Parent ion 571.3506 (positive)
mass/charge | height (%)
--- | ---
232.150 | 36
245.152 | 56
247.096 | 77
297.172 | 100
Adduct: [2M+Na]+
Formula: C15H22N4O
Precursor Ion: C30H44N8NaO2+
Smiles: O=C(C(C1CC1)C1CC1)N1CCC(n2ccnn2)CC1
Instrument: Bruker timsTOF Pro 2
Collision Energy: 60 eV
